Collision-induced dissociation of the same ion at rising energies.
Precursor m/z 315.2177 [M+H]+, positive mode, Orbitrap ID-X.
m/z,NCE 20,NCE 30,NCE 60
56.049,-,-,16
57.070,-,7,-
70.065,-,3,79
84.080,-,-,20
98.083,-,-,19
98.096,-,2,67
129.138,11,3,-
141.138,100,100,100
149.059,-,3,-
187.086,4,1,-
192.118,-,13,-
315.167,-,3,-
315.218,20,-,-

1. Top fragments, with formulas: 141.138 C8H17N2+; 129.138 C7H17N2+; 98.096 C6H12N+; 98.083 C5H10N2+; 84.080 C5H10N+; 70.065 C4H8N+; 56.049 C3H6N+
2. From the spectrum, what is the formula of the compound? C18H26N4O
3. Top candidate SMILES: Cc1ccc(-c2noc(CCN3CCN(C(C)C)CC3)n2)cc1
